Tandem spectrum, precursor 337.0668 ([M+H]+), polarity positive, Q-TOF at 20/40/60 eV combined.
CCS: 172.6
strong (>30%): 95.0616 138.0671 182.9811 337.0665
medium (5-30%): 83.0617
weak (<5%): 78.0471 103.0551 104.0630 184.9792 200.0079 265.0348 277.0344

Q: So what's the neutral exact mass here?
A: 336.0586
Q: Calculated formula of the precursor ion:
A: C14H18BrN4O+
Q: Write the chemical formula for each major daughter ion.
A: 182.9811 C8H8Br+, 138.0671 C6H8N3O+, 104.0630 C8H8+, 95.0616 C5H7N2+, 83.0617 C4H7N2+
Q: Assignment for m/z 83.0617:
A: C4H7N2+
Q: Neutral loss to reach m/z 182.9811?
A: C6H10N4O
Q: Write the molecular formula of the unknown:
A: C14H17BrN4O
Q: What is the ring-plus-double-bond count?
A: 8
Q: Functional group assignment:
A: urea; benzene ring; pyrazole; aryl bromide
Q: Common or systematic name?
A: 1-[(2-bromo-3-methylphenyl)methyl]-3-[(1-methyl-1H-pyrazol-5-yl)methyl]urea
Q: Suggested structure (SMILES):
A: Cc1cccc(CNC(=O)NCc2ccnn2C)c1Br
